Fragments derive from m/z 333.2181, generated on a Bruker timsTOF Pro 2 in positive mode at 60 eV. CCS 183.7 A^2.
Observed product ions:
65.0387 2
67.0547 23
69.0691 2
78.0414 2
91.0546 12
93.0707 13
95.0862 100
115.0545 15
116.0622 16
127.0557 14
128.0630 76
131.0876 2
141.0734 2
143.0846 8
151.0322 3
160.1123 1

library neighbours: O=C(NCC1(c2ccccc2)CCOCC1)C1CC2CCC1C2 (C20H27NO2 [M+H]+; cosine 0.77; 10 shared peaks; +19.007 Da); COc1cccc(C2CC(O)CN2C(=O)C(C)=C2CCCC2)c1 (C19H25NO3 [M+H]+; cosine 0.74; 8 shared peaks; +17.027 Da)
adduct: [M+H]+
neutral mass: 332.2100
formula: C19H28N2O3
smiles: O=C(NCC1CCOC1c1ccccc1)NC1CCCCC1CO
